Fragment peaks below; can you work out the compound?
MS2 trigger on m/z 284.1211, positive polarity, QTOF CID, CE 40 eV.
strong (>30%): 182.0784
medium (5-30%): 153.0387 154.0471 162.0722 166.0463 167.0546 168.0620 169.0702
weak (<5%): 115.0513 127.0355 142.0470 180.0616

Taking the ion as [M+H]+, the neutral mass is 284.1211 - 1.0073 = 283.1138 Da.
Accurate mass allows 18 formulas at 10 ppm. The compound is C13H15F2N3O2 (+2.1 ppm, 7 rings plus double bonds).
Proposed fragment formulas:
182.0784 C10H10F2N+, loss of C3H6N2O2
169.0702 C9H9F2N+, loss of C4H7N2O2
168.0620 C9H8F2N+, loss of C4H8N2O2
167.0546 C9H7F2N+, loss of C4H9N2O2
166.0463 C9H6F2N+, loss of C4H10N2O2
154.0471 C8H6F2N+, loss of C5H10N2O2
153.0387 C8H5F2N+, loss of C5H11N2O2
127.0355 C7H5F2+, loss of C6H11N3O2
115.0513 C4H7N2O2+, loss of C9H9F2N
Putative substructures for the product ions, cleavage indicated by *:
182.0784 *CN1CCCc2cc(F)c(F)cc21
169.0702 *N1CCCc2cc(F)c(F)cc21
168.0620 *N1CCCc2cc(F)c(F)cc21
167.0546 *N1CCCc2cc(F)c(F)cc21
The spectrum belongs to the C13H15F2N3O2 compound CNC(=O)NC(=O)CN1CCCc2cc(F)c(F)cc21.
